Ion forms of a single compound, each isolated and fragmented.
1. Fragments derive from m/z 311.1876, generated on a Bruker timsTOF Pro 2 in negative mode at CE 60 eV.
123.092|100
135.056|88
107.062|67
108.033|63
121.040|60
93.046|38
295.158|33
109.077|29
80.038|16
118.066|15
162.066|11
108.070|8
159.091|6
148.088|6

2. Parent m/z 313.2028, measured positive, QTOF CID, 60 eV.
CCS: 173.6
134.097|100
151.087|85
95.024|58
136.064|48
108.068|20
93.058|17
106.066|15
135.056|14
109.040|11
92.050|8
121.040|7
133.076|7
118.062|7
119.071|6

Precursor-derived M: 312.1949 from 311.1876 as [M-H]-; 312.1955 from 313.2028 as [M+H]+.
Question: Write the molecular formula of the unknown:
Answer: C18H24N4O
Question: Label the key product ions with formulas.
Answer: from the [M-H]- precursor, 135.056 C7H7N2O-, 123.092 C7H11N2-, 121.040 C6H5N2O-, 108.033 C5H4N2O-, 107.062 C6H7N2-
Question: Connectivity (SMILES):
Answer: CC(C)(C)c1n[nH]cc1C(=O)N1CCCC(c2ccccn2)C1
